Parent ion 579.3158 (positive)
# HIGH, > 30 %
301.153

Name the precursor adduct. [2M+Na]+. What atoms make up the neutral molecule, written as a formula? C15H22N2O3. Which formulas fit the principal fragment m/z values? 301.153 C15H22N2NaO3+. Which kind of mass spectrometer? Bruker timsTOF Pro 2. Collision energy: 60 eV. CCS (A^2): 232.7.
